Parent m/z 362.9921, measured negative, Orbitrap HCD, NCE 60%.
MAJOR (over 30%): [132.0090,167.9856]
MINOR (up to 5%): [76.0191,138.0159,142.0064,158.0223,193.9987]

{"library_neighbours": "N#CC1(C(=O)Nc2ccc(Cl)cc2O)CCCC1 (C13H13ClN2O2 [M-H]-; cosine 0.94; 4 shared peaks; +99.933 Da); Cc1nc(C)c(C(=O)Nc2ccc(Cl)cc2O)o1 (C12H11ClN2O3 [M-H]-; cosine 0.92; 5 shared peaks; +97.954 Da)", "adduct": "[M-H]-", "formula": "C14H9Cl2F3N2O2", "fragments": "193.9987 C7H4ClF3N-; 167.9856 C7H3ClNO2-; 142.0064 C6H5ClNO-; 132.0090 C7H2NO2-", "smiles": "O=C(Nc1cc(Cl)ccc1O)Nc1cc(C(F)(F)F)ccc1Cl"}
